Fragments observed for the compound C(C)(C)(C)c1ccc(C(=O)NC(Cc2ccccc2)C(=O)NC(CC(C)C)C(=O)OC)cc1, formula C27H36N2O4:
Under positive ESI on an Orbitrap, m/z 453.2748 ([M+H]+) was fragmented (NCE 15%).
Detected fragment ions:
Mz=146.1171; intensity=12; ion=C7H16NO2+ / Mz=161.0965; intensity=8; ion=C11H13O+ / Mz=280.1693; intensity=29; ion=C19H22NO+ / Mz=308.1641; intensity=100; ion=C20H22NO2+
